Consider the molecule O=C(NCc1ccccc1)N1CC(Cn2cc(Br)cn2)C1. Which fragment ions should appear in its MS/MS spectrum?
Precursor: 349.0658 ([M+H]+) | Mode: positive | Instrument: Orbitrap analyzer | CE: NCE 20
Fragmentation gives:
m=91.054 h=281;
m=108.081 h=31;
m=198.987 h=89;
m=203.118 h=21;
m=216.013 h=60;
m=241.992 h=481;
m=349.066 h=999
